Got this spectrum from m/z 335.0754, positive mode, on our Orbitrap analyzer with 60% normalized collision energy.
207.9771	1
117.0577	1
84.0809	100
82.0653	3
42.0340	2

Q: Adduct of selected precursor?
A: [M+H]+
Q: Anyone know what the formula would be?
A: C16H19BrN2O
Q: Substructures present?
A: tertiary amine; benzene ring; indole; pyrrolidine; aryl bromide
Q: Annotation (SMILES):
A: C1CCC(Cc2cn(C(C)=O)c3ccc(Br)cc23)N1C
